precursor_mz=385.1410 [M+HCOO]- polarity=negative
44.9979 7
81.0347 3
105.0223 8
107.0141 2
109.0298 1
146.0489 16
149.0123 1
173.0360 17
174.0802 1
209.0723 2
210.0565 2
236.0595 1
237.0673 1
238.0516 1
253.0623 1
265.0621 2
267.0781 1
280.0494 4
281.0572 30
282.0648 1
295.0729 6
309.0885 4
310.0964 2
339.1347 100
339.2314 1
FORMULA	C19H20N2O4
FRAGMENTS	339.1347 C19H19N2O4-; 295.0729 C16H11N2O4-; 281.0572 C15H9N2O4-; 173.0360 C9H5N2O2-; 146.0489 C8H6N2O-
NEUTRAL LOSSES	CH2O2 (formic acid from the adduct) to 339.1347
SMILES	CCOc1ccc(C(=O)Nc2ccc3c(c2)CC(=O)N3)cc1OCC
INSTRUMENT	Orbitrap ID-X
COLLISION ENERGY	merged NCE 15/20/60
